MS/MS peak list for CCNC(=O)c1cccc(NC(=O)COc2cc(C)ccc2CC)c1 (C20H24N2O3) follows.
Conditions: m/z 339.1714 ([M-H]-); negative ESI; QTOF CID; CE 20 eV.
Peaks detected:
135.0817:30
163.0870:3
164.0715:10
203.0815:2
204.0660:4
281.1659:100
339.1714:66
CCS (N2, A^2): 191.9
